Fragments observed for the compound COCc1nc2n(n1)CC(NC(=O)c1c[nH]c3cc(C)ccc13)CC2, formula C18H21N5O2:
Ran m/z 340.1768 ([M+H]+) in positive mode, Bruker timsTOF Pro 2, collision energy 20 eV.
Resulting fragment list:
Abundant (above 30% of base peak): 340.1772 [C18H22N5O2+],308.1510 [C17H18N5O+]
Less abundant (5-30%): 158.0607 [C10H8NO+],134.0721 [C7H8N3+]
Low abundance (below 5%): 291.1267 [C17H15N4O+],290.1404 [C17H16N5+],151.0987 [C7H11N4+]
